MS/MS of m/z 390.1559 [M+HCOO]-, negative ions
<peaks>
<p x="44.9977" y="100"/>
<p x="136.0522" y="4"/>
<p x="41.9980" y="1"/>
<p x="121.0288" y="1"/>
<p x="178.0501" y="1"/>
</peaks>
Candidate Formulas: C10H25FN5O5P (-0.1 ppm), C19H23NO5 (+0.2 ppm), C17H25F2NO2S (+0.8 ppm); 23 CHNOPSFCl formulas within 5 ppm
Formula: C19H23NO5
Smiles: C1Cc2occc2C(O)(CNC(=O)Cc2ccc(OC)c(OC)c2)C1
Instrument: Orbitrap ID-X
Collision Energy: 60% (normalized)
